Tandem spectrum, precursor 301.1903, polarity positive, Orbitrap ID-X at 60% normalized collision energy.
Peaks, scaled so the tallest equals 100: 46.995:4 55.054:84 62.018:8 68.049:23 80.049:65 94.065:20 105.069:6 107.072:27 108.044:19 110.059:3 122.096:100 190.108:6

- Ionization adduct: [M+H]+
- What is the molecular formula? C18H24N2O2
- Identify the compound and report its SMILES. CC(C)Oc1ccc(NC(=O)C(C(C)C)n2cccc2)cc1
